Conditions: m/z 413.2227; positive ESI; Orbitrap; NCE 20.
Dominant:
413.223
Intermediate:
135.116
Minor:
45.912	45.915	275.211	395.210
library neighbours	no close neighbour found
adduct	[M+H]+
formula	C27H28N2O2
fragments	395.210 C27H27N2O+; 135.116 C10H15+
neutral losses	H2O (water) to 395.210
groups	alcohol, benzene ring, imidazole
name	(E)-LHF-535
smiles	n1cn(-c2ccc(OC(C)C)cc2)c2ccc(C=Cc3ccc(C(C)(C)O)cc3)cc12
